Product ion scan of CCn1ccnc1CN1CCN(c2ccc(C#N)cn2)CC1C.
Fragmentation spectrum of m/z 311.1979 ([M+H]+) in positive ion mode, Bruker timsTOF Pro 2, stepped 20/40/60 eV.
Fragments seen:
M/Z:
81.045,103.030,109.077,144.056,146.072,158.072,186.103,215.129,311.199
norm. int.:
21,5,100,2,4,2,18,11,13
CCS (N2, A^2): 181.7
